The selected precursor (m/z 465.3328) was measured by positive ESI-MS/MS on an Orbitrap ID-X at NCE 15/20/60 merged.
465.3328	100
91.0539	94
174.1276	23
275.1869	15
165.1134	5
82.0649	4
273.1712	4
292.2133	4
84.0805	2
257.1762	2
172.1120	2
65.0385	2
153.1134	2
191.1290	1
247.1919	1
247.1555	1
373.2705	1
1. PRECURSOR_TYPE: [M+H]+
2. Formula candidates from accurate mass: C26H50ClFOS (+0.1 ppm), C23H45FN2O6 (-1.4 ppm), C27H40N6O (-1.8 ppm), C24H41FN6O2 (-4.3 ppm); 25 CHNOPSFCl formulas within 5 ppm
3. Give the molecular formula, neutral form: C27H40N6O
4. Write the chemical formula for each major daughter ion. 275.1869 C15H23N4O+, 174.1276 C12H16N+, 91.0539 C7H7+
5. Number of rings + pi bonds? 11
6. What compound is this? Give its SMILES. CCCNc1cc(N2CCC(CCC(=O)NC3CCN(Cc4ccccc4)CC3)CC2)ncn1
